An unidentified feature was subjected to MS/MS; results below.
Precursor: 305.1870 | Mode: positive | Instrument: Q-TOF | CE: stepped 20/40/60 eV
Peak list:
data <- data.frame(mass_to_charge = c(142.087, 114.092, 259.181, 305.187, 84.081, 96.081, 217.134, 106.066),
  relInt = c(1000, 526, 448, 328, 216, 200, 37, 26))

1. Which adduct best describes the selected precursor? [M+H]+
2. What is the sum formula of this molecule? C17H24N2O3
3. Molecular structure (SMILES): CC(C)N(C(=O)CN1CCCC1(C)C(=O)O)c1ccccc1
